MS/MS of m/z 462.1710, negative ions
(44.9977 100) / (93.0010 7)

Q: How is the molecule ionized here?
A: [M+HCOO]-
Q: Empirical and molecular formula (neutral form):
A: C21H27N3O4S
Q: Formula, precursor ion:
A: C22H28N3O6S-
Q: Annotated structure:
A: CCS(=O)(=O)N1CCC(NC(=O)NCc2cccc(Oc3ccccc3)c2)CC1
Q: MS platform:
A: Orbitrap ID-X
Q: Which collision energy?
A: NCE 60%
